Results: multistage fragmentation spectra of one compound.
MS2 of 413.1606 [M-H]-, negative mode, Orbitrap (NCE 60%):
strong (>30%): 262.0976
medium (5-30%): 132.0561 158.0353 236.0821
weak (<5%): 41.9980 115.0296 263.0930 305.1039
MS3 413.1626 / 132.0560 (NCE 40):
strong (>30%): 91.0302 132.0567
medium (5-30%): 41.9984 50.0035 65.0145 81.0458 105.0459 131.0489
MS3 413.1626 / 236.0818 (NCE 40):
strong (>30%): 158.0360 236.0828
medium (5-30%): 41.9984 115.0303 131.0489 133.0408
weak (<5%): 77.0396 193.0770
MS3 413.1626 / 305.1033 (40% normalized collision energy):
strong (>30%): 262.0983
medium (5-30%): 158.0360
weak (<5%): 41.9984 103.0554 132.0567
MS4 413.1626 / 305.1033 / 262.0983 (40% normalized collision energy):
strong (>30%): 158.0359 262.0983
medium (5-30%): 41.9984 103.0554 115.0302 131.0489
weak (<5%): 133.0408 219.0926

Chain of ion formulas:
C24H21N4O3-, minus C17H15NO3 gives C7H6N3-
C24H21N4O3-, minus C10H11NO2 gives C14H10N3O-
C24H21N4O3-, minus C7H8O gives C17H13N4O2-, minus CHNO gives C16H12N3O-
Formula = C24H22N4O3
Smiles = CC(NC(=O)OCc1ccccc1)c1ccc(C(=O)Nc2ccnc3[nH]ccc23)cc1
